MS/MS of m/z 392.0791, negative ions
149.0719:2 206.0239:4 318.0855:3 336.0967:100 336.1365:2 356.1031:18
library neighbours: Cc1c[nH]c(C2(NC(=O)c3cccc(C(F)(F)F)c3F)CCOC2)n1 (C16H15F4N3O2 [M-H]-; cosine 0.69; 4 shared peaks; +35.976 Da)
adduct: [M+Cl]-
formula: C16H15F4N3O2
fragments: 356.1031 C16H14F4N3O2-; 336.0967 C16H13F3N3O2-; 206.0239 C8H4F4NO-
rdbe: 9
smiles: O1CCC(NC(=O)c2cc(C(F)(F)F)ccc2F)(c2nc(C)c[nH]2)C1
name: 2-fluoro-N-[3-(4-methyl-1H-imidazol-2-yl)oxolan-3-yl]-5-(trifluoromethyl)benzamide
instrument: Bruker timsTOF Pro 2
collision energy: 20 eV
ccs: 183.6
